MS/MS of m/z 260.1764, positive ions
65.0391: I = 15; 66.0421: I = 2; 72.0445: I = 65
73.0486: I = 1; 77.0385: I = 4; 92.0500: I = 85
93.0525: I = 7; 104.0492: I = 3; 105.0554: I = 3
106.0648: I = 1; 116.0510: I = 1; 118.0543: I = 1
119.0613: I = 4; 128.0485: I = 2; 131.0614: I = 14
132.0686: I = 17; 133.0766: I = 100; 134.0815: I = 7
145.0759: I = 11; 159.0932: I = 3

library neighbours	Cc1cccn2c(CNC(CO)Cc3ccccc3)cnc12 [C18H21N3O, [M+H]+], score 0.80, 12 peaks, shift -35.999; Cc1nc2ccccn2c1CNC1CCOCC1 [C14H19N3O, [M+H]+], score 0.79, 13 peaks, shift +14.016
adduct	[M+H]+
neutral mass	259.1685
candidate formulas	C15H21N3O (+2.6 ppm), C13H26NO2P (-3.8 ppm), C14H26ClNO (-4.5 ppm), C10H21F4N3 (+7.6 ppm), C8H18FN9 (+8.5 ppm); 6 CHNOPSFCl formulas within 10 ppm
formula	C15H21N3O
fragments	133.0766 C8H9N2+, 92.0500 C6H6N+, 72.0445 C3H6NO+
groups	amide; benzene ring; imidazole
smiles	CCC(C)NC(=O)CCn1c(C)nc2ccccc21
instrument	Bruker timsTOF Pro 2
collision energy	60 eV
ccs	162.1
